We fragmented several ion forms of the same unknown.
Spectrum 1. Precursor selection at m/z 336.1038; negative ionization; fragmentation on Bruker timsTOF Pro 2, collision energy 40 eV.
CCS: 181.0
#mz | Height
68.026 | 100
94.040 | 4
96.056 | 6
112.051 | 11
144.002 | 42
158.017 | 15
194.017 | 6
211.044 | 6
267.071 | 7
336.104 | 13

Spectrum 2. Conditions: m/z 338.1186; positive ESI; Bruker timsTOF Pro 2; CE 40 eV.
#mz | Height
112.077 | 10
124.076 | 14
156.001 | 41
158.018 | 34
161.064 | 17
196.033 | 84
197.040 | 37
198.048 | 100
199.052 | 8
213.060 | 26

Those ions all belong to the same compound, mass 337.1111 from 336.1038 as [M-H]-, 337.1113 from 338.1186 as [M+H]+.
{"formula": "C15H17ClFN5O", "fragments": "from the [M-H]- precursor, 267.071 C13H13ClFN2O-, 211.044 C10H9ClFN2-, 144.002 C6H4ClFN-, 112.051 C4H6N3O-, 68.026 C2H2N3-", "smiles": "Clc1cc(N2CCC(NC(=O)C(C)n3cncn3)C2)ccc1F"}
